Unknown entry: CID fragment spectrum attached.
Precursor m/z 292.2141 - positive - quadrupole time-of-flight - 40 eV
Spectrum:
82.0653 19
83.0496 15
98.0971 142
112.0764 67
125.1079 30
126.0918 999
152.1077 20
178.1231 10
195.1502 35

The [M+H]+ assignment implies a neutral mass of 292.2141 - 1.0073 = 291.2068 Da.
Formula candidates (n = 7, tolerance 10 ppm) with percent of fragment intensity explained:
C12H26FN5O2 -0.8 ppm, 99%
C13H30N3O2P -2.5 ppm, 98%
C15H25N5O +3.1 ppm, 100%
C15H33NS2 +4.7 ppm, 11%
C12H29N5OS -8.4 ppm, 95%
Coverage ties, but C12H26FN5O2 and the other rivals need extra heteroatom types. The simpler C15H25N5O is right (+3.1 ppm; RDBE 6).
Interpretation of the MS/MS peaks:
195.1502 C11H19N2O+, loss of C4H7N3
126.0918 C7H12NO+, loss of C8H14N4
125.1079 C7H13N2+, loss of C8H13N3O
112.0764 C6H10NO+, loss of C9H16N4
98.0971 C6H12N+, loss of C9H14N4O
Compound: (2R,3R)-2-cyclopropyl-N-[2-(3-ethyl-4H-1,2,4-triazol-4-yl)ethyl]piperidine-3-carboxamide. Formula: C15H25N5O. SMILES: CCc1nncn1CCNC(=O)C1CCCNC1C1CC1.
